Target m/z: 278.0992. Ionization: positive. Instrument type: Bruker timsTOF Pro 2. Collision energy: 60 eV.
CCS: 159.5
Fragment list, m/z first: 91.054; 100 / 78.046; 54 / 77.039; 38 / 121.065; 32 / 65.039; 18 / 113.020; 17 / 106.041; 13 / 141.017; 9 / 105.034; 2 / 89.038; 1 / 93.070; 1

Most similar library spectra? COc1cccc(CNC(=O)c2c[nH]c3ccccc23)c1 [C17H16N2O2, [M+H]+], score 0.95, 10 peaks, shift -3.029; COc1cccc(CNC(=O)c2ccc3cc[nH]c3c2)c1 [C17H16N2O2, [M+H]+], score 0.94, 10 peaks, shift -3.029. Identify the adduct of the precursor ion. [M+H]+. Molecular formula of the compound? C15H13F2NO2. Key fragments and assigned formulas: 121.065 C8H9O+, 91.054 C7H7+, 78.046 C6H6+, 77.039 C6H5+, 65.039 C5H5+. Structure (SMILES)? COc1cccc(CNC(=O)c2cc(F)ccc2F)c1. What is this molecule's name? 2,5-difluoro-N-[(3-methoxyphenyl)methyl]benzamide.
